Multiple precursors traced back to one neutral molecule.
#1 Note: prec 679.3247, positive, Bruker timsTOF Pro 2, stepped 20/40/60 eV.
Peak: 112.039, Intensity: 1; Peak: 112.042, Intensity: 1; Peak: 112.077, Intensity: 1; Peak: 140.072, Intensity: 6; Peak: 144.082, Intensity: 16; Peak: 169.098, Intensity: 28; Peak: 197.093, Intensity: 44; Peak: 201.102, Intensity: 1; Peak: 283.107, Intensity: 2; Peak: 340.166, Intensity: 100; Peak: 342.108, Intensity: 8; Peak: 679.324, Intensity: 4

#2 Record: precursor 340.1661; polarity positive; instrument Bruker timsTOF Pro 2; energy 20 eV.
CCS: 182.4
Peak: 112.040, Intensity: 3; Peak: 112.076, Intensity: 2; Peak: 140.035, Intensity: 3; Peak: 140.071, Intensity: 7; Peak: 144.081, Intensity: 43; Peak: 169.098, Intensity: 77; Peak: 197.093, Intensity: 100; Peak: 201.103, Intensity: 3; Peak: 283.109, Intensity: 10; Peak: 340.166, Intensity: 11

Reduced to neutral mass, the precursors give 339.1587 from 679.3247 as [2M+H]+, 339.1588 from 340.1661 as [M+H]+.
{"formula": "C19H21N3O3", "fragments": "from the [M+H]+ precursor, 283.109 C16H15N2O3+, 197.093 C9H13N2O3+, 169.098 C8H13N2O2+, 144.081 C10H10N+, 140.071 C7H10NO2+", "smiles": "c1ccc2c(NC(=O)CNC(=O)C3CC(=O)N(CC)C3)cccc2c1"}
